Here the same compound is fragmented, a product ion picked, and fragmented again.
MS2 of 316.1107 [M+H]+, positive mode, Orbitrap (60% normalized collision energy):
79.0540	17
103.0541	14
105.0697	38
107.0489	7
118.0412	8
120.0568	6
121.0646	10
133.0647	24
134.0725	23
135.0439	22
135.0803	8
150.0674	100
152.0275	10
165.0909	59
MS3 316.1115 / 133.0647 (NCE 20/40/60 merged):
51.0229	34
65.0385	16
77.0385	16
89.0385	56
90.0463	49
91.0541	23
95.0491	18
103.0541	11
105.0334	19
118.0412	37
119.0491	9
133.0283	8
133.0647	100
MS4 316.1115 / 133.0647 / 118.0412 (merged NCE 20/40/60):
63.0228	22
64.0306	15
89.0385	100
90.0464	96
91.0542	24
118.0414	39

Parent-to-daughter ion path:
C16H18N3O2S+, minus C7H9N3OS gives C9H9O+, minus CH3 gives C8H6O+
formula: C16H17N3O2S
smiles: c1(CCNc2ncnc3sccc23)ccc(OC)c(OC)c1
